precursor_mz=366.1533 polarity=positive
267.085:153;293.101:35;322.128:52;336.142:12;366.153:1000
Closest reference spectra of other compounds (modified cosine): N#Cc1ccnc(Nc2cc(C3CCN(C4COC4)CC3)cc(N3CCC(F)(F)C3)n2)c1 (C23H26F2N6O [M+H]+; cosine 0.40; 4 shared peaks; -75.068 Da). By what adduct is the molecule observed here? [M+H]+. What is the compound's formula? C17H18F3N5O. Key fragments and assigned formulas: 322.128 C15H15F3N5+, 293.101 C14H12F3N4+, 267.085 C12H10F3N4+. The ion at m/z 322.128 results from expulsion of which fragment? C2H4O. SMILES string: c1ccncc1-c1nc(N2CCN(C3COC3)CC2)cc(C(F)(F)F)n1. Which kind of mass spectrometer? Orbitrap ID-X. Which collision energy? NCE 20%.
